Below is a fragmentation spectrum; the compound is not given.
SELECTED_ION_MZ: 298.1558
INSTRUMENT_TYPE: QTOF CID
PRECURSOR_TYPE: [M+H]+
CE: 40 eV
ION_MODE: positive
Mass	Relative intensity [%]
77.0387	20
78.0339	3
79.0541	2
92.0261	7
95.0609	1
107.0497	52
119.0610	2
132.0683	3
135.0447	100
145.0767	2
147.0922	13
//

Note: [M+H]+ assumed; M = 298.1558 - 1.0073 = 297.1485 Da.
Entry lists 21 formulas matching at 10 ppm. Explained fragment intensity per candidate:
C14H20FN3O3 -1.2 ppm, 100%
C17H19N3O2 +2.7 ppm, 100%
C15H24NO3P -2.9 ppm, 89%
C14H23N3O2S -8.7 ppm, 100%
Rather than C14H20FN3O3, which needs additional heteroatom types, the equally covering C17H19N3O2 is selected (+2.7 ppm, RDBE 10).
Consistent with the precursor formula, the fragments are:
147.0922 C9H11N2+, loss of C8H9NO2
135.0447 C8H7O2+, loss of C9H13N3; methylenedioxybenzyl or methoxybenzoyl
132.0683 C8H8N2+, loss of C9H12NO2
107.0497 C7H7O+, loss of C10H13N3O
78.0339 C5H4N+, loss of C12H16N2O2
77.0387 C6H5+, loss of C11H15N3O2; phenyl
Which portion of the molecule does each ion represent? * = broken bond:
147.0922 *C1CCN(c2ccccn2)C1
135.0447 *C(=O)c1cccc(OC)c1
132.0683 *CCN(C*)c1ccccn1
107.0497 *c1cccc(OC)c1
All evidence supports C17H19N3O2 with the connectivity COc1cccc(C(=O)NC2CCN(c3ccccn3)C2)c1.
